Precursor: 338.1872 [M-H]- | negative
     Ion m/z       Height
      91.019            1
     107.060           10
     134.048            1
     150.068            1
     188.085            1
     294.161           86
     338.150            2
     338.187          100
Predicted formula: C20H25N3O2. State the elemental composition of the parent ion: C20H24N3O2-. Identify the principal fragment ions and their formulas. 294.161 C18H20N3O-; 107.060 C6H7N2-. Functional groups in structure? amide; benzene ring; piperidine; pyrazole. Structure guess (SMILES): CC1Cc2c(C(=O)N3CCC(c4ccccc4)CC3)n[nH]c2C(C)O1. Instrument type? Bruker timsTOF Pro 2. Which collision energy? 20/40/60 eV combined. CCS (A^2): 272.0.
